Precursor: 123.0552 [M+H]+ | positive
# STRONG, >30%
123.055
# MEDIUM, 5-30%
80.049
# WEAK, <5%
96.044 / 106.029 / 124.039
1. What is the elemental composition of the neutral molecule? C6H6N2O
2. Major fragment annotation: 80.049 C5H6N+
3. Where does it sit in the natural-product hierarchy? Alkaloids > Nicotinic acid alkaloids > Pyridine alkaloids
4. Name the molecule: nicotinamide
5. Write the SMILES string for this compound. NC(=O)c1cccnc1
6. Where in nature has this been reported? Homo sapiens, Crocus sativus, Mus musculus, Mallotus japonicus, among others
7. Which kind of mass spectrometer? Orbitrap ID-X
8. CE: 20% (normalized)
